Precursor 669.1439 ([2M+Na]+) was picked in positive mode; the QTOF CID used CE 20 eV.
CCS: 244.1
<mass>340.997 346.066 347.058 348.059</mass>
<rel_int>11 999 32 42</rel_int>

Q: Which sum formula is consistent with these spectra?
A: C14H17N3O2S2
